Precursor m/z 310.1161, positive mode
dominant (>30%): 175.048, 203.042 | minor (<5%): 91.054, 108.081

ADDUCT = [M+H]+
FORMULA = C15H14F3N3O
DIAGNOSTIC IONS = 91.054 = benzyl/tropylium
SMILES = O=C(CNc1ccc(C(F)(F)F)cn1)NCc1ccccc1
INSTRUMENT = Orbitrap ID-X
COLLISION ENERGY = 20% (normalized)
